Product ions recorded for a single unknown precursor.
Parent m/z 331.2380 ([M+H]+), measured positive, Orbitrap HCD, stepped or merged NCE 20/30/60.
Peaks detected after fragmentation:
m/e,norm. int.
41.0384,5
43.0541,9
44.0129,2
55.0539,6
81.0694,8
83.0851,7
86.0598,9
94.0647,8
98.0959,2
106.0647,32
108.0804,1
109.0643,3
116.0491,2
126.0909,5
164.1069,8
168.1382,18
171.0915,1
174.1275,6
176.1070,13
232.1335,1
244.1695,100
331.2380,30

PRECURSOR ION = C20H31N2O2+
FORMULA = C20H30N2O2
GROUPS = amide, benzene ring
SMILES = CC(C)NC(=O)C1(c2ccc(NC(=O)C(C)C)cc2)CCCCC1
